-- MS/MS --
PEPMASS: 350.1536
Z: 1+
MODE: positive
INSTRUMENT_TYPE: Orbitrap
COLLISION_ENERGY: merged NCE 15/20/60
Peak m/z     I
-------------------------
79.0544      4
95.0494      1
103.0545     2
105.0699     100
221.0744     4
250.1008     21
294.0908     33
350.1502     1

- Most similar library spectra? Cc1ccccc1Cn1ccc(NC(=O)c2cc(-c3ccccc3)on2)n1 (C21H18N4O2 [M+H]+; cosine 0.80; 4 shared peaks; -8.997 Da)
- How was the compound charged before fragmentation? [M+H]+
- Formula: C17H23N3O3S
- Top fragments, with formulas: 294.0908 C13H16N3O3S+; 250.1008 C12H16N3OS+; 221.0744 C11H13N2OS+; 105.0699 C8H9+; 79.0544 C6H7+
- What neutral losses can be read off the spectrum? C4H8 (butene) to 294.0908, C5H8O2 (a Boc group, as isobutene + CO2) to 250.1008
- Can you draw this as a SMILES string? Cc1ccccc1CSc1nnc(CCNC(=O)OC(C)(C)C)o1
